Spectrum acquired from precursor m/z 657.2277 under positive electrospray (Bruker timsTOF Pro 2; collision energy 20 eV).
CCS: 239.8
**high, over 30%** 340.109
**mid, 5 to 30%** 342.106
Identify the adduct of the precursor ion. [2M+Na]+. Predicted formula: C16H19N3O2S. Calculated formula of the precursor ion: C32H38N6NaO4S2+.
